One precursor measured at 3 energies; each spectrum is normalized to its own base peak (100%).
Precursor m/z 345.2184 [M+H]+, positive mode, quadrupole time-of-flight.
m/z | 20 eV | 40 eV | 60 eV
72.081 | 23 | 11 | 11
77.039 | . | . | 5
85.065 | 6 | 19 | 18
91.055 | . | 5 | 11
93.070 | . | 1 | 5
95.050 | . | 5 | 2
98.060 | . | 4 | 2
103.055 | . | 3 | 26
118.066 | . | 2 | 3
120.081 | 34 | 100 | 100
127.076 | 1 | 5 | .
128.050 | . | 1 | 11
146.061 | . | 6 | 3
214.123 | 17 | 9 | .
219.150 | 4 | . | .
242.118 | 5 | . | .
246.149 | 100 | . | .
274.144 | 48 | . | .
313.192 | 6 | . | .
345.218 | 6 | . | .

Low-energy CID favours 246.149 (C15H20NO2+), whereas high-energy CID favours 120.081 (C8H10N+).
Q: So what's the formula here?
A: C20H28N2O3
Q: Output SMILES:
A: C1CCC1(CC(=O)NC(Cc1ccccc1)C(=O)N1CCCC1)OC
